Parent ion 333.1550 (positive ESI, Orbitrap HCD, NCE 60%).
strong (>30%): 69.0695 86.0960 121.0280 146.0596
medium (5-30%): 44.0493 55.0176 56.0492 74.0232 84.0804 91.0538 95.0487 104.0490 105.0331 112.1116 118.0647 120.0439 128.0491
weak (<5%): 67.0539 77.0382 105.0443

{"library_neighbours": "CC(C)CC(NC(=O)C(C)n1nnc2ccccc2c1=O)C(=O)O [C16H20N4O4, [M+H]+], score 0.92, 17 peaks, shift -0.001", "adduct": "[M+H]+", "formula": "C16H20N4O4", "diagnostic_ions": "86.0960 = leucine/isoleucine immonium, 77.0382 = phenyl", "smiles": "CCC(C)C(NC(=O)C(C)n1nnc2ccccc2c1=O)C(=O)O", "name": "EiM07-17605"}
